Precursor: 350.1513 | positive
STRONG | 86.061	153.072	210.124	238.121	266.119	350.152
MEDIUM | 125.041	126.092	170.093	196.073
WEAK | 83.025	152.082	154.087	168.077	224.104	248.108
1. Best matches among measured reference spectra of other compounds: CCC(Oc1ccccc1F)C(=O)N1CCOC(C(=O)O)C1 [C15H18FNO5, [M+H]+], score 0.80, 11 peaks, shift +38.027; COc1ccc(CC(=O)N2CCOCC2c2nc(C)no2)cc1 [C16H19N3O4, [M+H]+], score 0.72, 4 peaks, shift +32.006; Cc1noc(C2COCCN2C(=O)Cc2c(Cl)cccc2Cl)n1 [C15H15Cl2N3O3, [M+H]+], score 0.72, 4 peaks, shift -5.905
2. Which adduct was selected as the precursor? [M+H]+
3. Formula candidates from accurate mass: C17H20FN3O4 (+0.7 ppm), C15H20ClN7O (+6.4 ppm), C17H21ClFN5 (-8.4 ppm); 61 CHNOPSFCl formulas within 10 ppm
4. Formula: C17H20FN3O4
5. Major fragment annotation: 266.119 C14H17FNO3+; 153.072 C9H10FO+; 126.092 C7H12NO+; 125.041 C7H6FO+; 86.061 C4H8NO+
6. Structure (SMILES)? CCC(Oc1ccccc1F)C(=O)N1CC(O)CC1c1nc(C)no1
7. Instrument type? Bruker timsTOF Pro 2
8. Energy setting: 20 eV
9. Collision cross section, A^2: 176.3
